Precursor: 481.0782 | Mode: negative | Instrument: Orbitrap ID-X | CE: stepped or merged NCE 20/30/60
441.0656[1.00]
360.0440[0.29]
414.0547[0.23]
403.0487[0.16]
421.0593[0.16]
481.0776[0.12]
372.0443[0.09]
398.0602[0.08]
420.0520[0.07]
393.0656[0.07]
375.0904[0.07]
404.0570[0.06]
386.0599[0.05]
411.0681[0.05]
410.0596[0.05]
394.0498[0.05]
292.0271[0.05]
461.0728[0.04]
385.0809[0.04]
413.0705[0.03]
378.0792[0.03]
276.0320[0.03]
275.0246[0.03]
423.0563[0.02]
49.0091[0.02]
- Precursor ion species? [M-H]-
- From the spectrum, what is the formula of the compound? C23H14ClF3N6O
- Which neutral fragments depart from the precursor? FH (hydrogen fluoride) to 461.0728
- What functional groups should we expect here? benzene ring; pyridine; pyrimidine; trifluoromethyl; aryl chloride
- Structure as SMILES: c1(Cl)cccc2cc(C(Nc3ncnc4cccnc34)C(F)(F)F)c(-c3ccc[n+]([O-])c3)nc12
- Compound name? Seletalisib
